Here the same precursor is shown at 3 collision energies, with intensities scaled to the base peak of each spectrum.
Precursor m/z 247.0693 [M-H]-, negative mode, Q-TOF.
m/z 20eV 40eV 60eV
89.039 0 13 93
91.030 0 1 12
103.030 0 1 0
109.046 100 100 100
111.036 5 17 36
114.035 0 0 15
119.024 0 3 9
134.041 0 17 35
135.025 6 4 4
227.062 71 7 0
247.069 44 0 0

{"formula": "C13H10F2N2O", "smiles": "O=C(Cc1cccc(F)c1)Nc1ccncc1F"}
